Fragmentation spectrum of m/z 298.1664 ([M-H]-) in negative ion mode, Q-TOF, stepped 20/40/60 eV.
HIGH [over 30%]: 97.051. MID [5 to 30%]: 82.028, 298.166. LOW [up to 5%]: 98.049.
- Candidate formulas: C16H29NS2 (-1.6 ppm), C16H21N5O (-3.1 ppm), C10H26ClN5O3 (+4.2 ppm), C9H26N5O4P (+4.8 ppm), C14H26N3O2P (-8.6 ppm); 17 CHNOPSFCl formulas within 10 ppm
- Molecular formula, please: C16H21N5O
- Product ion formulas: 97.051 C3H5N4-
- Output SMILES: Cn1ncnc1NC(=O)NC(c1ccccc1)C1CCCC1
